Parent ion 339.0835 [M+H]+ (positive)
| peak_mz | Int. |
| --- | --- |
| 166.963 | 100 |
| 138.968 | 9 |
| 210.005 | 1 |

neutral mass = 338.0759
formula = C15H18N2O3S2
fragments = 166.963 C7H3OS2+; 138.968 C6H3S2+
groups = carboxylic acid, amide, tertiary amine, piperazine, thiophene
smiles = O=C(O)CCCN1CCN(C(=O)c2cc3sccc3s2)CC1
instrument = Bruker timsTOF Pro 2
collision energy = 40 eV
ccs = 182.2
